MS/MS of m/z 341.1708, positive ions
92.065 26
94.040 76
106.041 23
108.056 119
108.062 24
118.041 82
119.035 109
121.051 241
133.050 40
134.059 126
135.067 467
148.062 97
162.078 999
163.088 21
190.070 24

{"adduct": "[M+H]+", "formula": "C17H20N6O2", "fragments": "162.078 C7H8N5+; 148.062 C6H6N5+; 134.059 C8H8NO+; 133.050 C6H5N4+; 121.051 C5H5N4+; 119.035 C5H3N4+", "smiles": "COc1ccccc1CCNC(=O)CN(C)c1ncnc2nc[nH]c12", "instrument": "Bruker timsTOF Pro 2", "collision_energy": "60 eV", "ccs": "178.6"}
